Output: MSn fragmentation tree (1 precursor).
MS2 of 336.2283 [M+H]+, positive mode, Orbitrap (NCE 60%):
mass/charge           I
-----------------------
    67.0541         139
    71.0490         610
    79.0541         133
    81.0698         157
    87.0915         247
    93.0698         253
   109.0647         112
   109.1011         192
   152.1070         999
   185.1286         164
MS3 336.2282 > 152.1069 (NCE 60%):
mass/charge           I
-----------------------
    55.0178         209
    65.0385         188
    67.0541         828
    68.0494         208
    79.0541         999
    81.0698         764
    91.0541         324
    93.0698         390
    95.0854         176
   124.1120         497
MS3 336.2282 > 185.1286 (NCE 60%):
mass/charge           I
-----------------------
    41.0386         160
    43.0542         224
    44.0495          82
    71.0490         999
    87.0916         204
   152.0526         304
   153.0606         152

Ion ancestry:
C18H30N3O3+ -(C9H16N2O2)-> C9H14NO+
C18H30N3O3+ -(C9H13NO)-> C9H17N2O2+
FORMULA	C18H29N3O3
SMILES	O=C(CC1CC2CCC(C1)N2)N1CCN(C(=O)C2CCCO2)CC1
